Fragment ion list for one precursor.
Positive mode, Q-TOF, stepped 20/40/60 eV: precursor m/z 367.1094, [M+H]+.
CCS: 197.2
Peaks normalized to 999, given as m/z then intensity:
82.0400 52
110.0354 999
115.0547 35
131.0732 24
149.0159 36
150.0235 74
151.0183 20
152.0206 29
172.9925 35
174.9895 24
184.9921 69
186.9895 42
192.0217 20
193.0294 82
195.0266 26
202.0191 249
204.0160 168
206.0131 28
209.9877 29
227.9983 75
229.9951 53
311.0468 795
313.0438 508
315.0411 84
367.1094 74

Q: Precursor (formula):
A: C17H21Cl2N4O+
Q: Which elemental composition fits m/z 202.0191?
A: C9H10Cl2N+
Q: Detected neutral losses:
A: C4H8 (butene) to 311.0468
Q: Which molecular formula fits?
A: C17H20Cl2N4O
Q: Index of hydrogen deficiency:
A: 9
Q: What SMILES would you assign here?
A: c1(NC(=O)N2CCc3c(Cl)cc(Cl)cc3C2)cnn(C(C)(C)C)c1
